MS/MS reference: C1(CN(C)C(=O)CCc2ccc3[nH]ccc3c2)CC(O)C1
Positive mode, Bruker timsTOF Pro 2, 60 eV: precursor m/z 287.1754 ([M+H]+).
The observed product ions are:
77.0388   8; 103.0549   15; 128.0502   3; 130.0658   100
Ion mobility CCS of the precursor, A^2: 168.2
